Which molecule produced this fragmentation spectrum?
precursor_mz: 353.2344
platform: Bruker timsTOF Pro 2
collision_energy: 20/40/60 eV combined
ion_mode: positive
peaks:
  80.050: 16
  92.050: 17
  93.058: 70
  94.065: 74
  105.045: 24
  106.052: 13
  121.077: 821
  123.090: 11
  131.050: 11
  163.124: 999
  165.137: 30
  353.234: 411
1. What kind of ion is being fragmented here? [M+H]+
2. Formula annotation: C21H28N4O
3. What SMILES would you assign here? CC(C)N(C)c1ccc(CN2CCNC(=O)CC2c2ccccc2)cn1
